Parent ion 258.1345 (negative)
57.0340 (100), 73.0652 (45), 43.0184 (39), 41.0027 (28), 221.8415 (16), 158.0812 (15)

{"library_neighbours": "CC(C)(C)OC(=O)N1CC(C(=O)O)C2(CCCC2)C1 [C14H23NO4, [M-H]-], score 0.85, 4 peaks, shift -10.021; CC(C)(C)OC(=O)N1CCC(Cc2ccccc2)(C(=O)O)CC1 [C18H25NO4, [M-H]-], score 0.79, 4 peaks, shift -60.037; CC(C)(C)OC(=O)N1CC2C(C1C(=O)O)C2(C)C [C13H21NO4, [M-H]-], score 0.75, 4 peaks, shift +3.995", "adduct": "[M-H]-", "formula": "C12H21NO5", "smiles": "O=C(OC(C)(C)C)N1CC(C(=O)O)OC(C)(C)C1", "instrument": "Orbitrap ID-X", "collision_energy": "NCE 60%"}
